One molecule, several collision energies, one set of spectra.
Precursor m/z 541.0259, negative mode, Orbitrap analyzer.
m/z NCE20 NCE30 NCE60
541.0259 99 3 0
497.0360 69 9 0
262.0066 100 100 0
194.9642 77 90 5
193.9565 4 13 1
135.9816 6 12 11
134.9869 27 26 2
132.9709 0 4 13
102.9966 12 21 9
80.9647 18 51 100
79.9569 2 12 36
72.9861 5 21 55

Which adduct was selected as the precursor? [M-H]-. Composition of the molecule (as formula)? C18H18N6O8S3. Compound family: Organoheterocyclic compounds > Lactams > Beta lactams. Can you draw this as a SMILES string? C(n1nnnc1SCC1=C(C(=O)O)N2C(=O)C(NC(=O)C(O)c3ccccc3)C2SC1)S(=O)(=O)O. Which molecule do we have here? Cefonicid.
